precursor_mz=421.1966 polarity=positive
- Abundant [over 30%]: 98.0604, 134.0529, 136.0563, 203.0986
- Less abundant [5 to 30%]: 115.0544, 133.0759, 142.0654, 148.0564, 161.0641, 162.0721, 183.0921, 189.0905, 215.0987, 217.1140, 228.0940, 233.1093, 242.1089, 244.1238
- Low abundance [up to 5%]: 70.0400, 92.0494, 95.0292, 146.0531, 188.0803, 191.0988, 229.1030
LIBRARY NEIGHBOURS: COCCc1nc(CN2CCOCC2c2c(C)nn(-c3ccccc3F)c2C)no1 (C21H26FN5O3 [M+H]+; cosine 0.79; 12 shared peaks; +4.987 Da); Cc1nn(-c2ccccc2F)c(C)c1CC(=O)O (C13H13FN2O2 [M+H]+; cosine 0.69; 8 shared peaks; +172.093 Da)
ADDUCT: [M+H]+
FORMULA: C20H23F3N6O
SMILES: Cc1nn(-c2ccccc2F)c(C)c1C1COCCN1Cc1ncnn1CC(F)F
INSTRUMENT: Bruker timsTOF Pro 2
COLLISION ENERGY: 60 eV
CCS: 193.6
